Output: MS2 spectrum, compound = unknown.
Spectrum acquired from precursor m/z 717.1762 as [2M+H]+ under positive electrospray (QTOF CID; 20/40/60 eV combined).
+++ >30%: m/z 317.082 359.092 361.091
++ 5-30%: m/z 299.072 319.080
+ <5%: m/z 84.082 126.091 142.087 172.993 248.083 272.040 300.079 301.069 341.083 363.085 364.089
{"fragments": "359.092 C16H21Cl2N2O3+; 317.082 C14H19Cl2N2O2+; 299.072 C14H17Cl2N2O+; 84.082 C5H10N+", "formula": "C16H20Cl2N2O3", "smiles": "CC(=O)N1CCCC(O)(C(=O)NCCc2ccc(Cl)c(Cl)c2)C1"}
